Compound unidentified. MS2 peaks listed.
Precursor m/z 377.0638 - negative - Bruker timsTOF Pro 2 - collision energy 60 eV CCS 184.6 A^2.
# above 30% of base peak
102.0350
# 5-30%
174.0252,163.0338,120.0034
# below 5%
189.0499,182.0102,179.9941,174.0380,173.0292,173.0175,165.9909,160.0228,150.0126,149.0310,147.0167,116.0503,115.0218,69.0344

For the [M-H]- case the neutral comes to 377.0638 + 1.0073 = 378.0711 Da.
Elemental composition C17H18N2O4S2 (+0.7 ppm, RDBE 10), picked from 172 formulas within 10 ppm.
Sub-formulas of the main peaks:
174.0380 C10H8NS-, loss of C7H9NO4S
102.0350 C7H4N-, loss of C10H13NO4S2
69.0344 C4H5O-, loss of C13H12N2O3S2
Substructure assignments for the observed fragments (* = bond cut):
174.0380 *Cc1cccc(-c2nc(*)cs2)c1
102.0350 *NCc1cccc(*)c1
On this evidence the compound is 2-(3-{[(4-hydroxythian-4-yl)formamido]methyl}phenyl)-1,3-thiazole-4-carboxylic acid (C17H18N2O4S2), SMILES O=C(O)c1csc(-c2cccc(CNC(=O)C3(O)CCSCC3)c2)n1.
